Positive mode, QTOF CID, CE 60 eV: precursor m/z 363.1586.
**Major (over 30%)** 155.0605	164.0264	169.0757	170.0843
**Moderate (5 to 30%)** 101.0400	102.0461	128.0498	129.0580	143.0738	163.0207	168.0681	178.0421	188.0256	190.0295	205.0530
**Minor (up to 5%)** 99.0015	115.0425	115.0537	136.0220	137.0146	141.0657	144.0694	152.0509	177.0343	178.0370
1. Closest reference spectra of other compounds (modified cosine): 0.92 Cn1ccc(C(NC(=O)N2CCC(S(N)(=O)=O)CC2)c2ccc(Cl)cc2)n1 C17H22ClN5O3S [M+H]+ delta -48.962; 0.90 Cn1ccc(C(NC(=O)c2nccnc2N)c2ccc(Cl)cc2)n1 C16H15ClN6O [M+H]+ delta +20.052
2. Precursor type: [M+H]+
3. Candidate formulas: C9H25ClFN8O2P (+0.7 ppm), C18H23ClN4O2 (+1.0 ppm), C23H22O4 (-1.3 ppm), C13H28FO8P (+2.0 ppm), C18H28ClFO2S (+8.5 ppm); 85 CHNOPSFCl formulas within 10 ppm
4. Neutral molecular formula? C18H23ClN4O2
5. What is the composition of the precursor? C18H24ClN4O2+
6. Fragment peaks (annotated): 205.0530 C11H10ClN2+; 188.0256 C11H7ClN+; 170.0843 C11H10N2+; 169.0757 C11H9N2+; 155.0605 C10H7N2+
7. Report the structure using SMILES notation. Cn1ccc(C(NC(=O)NC2CCCCC2O)c2ccc(Cl)cc2)n1
